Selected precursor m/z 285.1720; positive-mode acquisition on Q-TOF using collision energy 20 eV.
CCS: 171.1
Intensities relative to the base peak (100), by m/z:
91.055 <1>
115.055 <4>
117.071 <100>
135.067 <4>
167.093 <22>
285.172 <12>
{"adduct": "[M+H]+", "formula": "C16H20N4O", "smiles": "COC1CC(c2ncn[nH]2)N(CC=Cc2ccccc2)C1", "name": "5-[(2S,4R)-4-methoxy-1-(3-phenylprop-2-en-1-yl)pyrrolidin-2-yl]-1H-1,2,4-triazole"}
